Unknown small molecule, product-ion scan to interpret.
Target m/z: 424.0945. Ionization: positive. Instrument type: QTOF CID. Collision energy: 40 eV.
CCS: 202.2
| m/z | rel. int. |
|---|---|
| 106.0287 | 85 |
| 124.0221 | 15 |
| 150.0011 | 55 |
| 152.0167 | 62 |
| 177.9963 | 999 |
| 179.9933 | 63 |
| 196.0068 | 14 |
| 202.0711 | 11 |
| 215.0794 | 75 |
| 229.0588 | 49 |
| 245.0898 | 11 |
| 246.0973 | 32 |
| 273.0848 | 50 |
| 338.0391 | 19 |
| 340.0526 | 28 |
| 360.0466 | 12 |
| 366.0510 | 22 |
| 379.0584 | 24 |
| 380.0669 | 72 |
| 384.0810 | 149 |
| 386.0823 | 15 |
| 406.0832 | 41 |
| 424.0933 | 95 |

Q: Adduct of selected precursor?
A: [M+H]+
Q: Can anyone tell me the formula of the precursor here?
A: C19H17F3N3O3S+
Q: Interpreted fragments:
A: 384.0810 C19H15FN3O3S+, 380.0669 C17H13F3N3O2S+, 215.0794 C10H10F3N2+, 152.0167 C7H6NOS+, 150.0011 C7H4NOS+
Q: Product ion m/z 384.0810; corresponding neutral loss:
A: F2H2
Q: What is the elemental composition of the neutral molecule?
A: C19H16F3N3O3S
Q: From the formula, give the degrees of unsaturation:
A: 12
Q: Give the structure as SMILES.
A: O=C(Nc1ccc(N2CCOCC2)cc1C(F)(F)F)c1csc(-c2ccco2)n1
